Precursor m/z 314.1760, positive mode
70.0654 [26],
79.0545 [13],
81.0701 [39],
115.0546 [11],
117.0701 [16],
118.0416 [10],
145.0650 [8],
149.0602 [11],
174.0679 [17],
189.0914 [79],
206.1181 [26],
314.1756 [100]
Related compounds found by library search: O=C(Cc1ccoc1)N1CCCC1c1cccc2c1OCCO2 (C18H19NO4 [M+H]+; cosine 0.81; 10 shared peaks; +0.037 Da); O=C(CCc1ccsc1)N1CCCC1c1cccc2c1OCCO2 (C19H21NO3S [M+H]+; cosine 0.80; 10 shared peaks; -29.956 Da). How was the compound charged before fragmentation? [M+H]+. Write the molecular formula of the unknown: C19H23NO3. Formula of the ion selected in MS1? C19H24NO3+. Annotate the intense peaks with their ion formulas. 189.0914 C12H13O2+, 81.0701 C6H9+, 70.0654 C4H8N+. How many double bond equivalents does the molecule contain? 9. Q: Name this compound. 1-(cyclohex-3-ene-1-carbonyl)-2-(2,3-dihydro-1,4-benzodioxin-5-yl)pyrrolidine. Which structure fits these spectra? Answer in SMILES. O=C(C1CC=CCC1)N1CCCC1c1cccc2c1OCCO2. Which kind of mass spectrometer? Bruker timsTOF Pro 2. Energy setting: stepped 20/40/60 eV. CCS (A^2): 170.1.
